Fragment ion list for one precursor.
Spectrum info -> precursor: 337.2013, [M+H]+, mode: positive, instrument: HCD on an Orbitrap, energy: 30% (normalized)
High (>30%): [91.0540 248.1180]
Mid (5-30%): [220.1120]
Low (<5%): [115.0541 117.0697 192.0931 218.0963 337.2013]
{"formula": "C20H24N4O", "groups": "alcohol, secondary amine, benzene ring", "smiles": "CC(C)(CO)NCc1nn(Cc2ccccc2)nc1-c1ccccc1"}
